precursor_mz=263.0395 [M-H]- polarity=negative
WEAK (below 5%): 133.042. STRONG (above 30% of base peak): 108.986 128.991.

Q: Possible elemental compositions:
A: C13H10ClFN2O (+0.8 ppm), C8H7F3N4O3 (-0.9 ppm), C9H12O9 (-5.1 ppm), C12H15Cl2FO (-6.1 ppm); 37 CHNOPSFCl formulas within 10 ppm
Q: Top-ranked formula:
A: C13H10ClFN2O
Q: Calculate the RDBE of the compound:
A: 9
Q: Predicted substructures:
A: amide, benzene ring, pyridine, aryl fluoride, aryl chloride
Q: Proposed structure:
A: Cc1cnccc1NC(=O)c1ccc(Cl)cc1F
Q: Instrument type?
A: Bruker timsTOF Pro 2
Q: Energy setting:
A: 40 eV
Q: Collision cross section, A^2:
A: 156.7
